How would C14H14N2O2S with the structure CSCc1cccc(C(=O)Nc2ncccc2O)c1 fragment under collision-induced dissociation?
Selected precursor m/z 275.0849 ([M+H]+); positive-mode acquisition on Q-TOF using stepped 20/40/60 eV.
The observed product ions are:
Ion m/z  Height
77.039  0.029
78.046  0.027
89.039  0.474
90.046  0.321
93.070  0.029
94.029  0.082
97.011  0.165
103.055  0.068
104.062  0.050
118.042  0.228
119.049  0.129
121.011  0.084
122.019  0.245
137.043  0.212
165.038  1.000
167.034  0.050
210.080  0.025
227.082  0.318
257.075  0.295
275.085  0.634
